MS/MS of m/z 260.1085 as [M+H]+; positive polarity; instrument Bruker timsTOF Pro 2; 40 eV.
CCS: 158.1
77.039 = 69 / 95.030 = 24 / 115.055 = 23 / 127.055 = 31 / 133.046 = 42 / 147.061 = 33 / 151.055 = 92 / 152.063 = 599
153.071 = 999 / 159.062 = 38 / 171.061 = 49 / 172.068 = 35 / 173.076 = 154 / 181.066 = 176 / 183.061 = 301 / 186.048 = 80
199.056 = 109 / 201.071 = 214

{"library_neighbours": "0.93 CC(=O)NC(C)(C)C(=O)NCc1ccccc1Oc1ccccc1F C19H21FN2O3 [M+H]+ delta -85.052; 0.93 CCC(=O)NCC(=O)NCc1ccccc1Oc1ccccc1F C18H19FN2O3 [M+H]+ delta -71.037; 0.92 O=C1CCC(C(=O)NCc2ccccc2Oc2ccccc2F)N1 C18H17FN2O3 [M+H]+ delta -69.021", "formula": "C15H14FNO2", "groups": "amide, benzene ring, aryl fluoride", "smiles": "CC(=O)NCc1ccccc1Oc1ccccc1F", "name": "N-{[2-(2-fluorophenoxy)phenyl]methyl}acetamide"}
